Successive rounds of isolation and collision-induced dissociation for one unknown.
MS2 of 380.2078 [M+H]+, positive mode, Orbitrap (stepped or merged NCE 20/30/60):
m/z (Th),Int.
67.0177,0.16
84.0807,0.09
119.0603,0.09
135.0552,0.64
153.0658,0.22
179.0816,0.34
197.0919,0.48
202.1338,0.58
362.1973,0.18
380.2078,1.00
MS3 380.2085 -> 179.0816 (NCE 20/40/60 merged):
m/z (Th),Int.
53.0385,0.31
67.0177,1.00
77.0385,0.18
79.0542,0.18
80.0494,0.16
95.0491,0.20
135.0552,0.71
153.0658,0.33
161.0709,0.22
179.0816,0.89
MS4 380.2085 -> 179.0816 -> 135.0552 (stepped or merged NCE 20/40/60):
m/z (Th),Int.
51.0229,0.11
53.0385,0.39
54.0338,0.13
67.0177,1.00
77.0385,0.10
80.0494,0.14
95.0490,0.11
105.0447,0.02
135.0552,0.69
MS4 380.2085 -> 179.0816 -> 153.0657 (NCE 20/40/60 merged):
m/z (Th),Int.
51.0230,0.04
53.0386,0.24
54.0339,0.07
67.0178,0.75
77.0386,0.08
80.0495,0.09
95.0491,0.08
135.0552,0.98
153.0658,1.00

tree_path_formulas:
C21H26N5O2+ -(C12H15N3)-> C9H11N2O2+ -(C2H4O)-> C7H7N2O+
C21H26N5O2+ -(C12H15N3)-> C9H11N2O2+ -(C2H2)-> C7H9N2O2+
Formula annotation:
C21H25N5O2
What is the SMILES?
CC1Cc2c(C(=O)N3CCC(c4c[nH]c5ncccc45)CC3)n[nH]c2C(C)O1
